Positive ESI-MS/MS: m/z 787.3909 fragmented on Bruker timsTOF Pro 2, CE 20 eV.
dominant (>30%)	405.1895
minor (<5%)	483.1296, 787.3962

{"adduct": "[2M+Na]+", "formula": "C21H26N4O3", "precursor_ion": "C42H52N8NaO6+"}
